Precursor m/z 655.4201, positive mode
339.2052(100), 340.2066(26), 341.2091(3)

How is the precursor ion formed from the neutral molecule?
[2M+Na]+
Enter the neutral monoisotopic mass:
316.2151
Formula:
C19H28N2O2
MS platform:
Bruker timsTOF Pro 2
Which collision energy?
60 eV
CCS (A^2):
265.1
